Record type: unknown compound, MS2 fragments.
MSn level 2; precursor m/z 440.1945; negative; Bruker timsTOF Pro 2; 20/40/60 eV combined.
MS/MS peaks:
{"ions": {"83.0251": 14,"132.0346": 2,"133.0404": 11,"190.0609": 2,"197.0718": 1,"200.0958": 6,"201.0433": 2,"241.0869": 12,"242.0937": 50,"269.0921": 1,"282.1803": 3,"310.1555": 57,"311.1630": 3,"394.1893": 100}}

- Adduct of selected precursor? [M+HCOO]-
- Neutral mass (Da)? 395.1957
- Report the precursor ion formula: C22H26N5O5-
- MolecularFormula: C21H25N5O3
- Functional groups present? amide, benzene ring, imidazole
- Translate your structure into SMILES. Cc1nc(C2(NC(=O)c3ccc4c(c3)[nH]c(=O)n4C3CCCC3)CCCC2)no1
